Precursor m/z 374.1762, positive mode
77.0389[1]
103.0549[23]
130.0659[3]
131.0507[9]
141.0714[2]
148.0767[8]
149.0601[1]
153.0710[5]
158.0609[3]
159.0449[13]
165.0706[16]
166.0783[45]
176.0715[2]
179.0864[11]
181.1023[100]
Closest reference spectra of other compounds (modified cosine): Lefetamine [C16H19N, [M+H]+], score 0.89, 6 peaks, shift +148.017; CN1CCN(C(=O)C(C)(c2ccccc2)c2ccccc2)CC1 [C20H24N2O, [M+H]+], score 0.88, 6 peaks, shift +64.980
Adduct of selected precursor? [M+H]+
Neutral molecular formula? C24H23NO3
Please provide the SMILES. c1(C(=O)O)ccccc1CCC(=O)NC(Cc1ccccc1)c1ccccc1
Name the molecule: 2-{2-[(1,2-diphenylethyl)carbamoyl]ethyl}benzoic acid
Which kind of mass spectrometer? Bruker timsTOF Pro 2
Collision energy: 40 eV
Collision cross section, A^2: 190.4
